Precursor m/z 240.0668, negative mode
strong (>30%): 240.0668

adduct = [M-H]-
formula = C14H11NO3
class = Indoles and derivatives
smiles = COC(=O)c1cc(O)c2[nH]c3ccccc3c2c1
name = Clausine E
main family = Rutaceae
instrument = Orbitrap ID-X
collision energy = NCE 20
